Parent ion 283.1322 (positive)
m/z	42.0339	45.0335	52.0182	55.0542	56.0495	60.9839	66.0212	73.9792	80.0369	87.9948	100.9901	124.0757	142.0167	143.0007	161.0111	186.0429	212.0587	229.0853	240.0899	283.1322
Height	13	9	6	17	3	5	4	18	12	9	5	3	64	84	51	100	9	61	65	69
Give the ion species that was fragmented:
[M+H]+
State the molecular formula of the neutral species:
C13H19ClN4O
MS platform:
Orbitrap ID-X, MSn scans merged into one pseudo-MS2
Energy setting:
merged NCE 20/30/40/60
